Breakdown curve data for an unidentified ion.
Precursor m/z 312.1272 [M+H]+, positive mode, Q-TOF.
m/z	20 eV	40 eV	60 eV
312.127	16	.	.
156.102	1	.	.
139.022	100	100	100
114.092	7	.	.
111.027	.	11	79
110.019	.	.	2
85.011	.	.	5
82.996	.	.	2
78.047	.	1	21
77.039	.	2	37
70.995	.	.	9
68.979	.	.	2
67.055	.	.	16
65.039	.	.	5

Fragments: 139.022 C7H7OS+, 111.027 C6H7S+, 67.055 C5H7+
Formula: C15H21NO4S
Smiles: Cc1cc(C(=O)N(CCC(=O)O)CC2CCCO2)c(C)s1
